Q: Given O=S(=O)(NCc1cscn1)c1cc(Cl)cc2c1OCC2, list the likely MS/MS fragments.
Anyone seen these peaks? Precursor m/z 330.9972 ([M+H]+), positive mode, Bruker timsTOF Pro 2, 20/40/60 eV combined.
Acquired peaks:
30-100%: m/z 98.007 [C4H4NS+], 330.998 [C12H12ClN2O3S2+]
5-30%: m/z 70.996, 252.025, 125.016
0-5%: m/z 153.011, 176.979 [C4H5N2O2S2+], 89.039 [C7H5+]
CCS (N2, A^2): 173.0
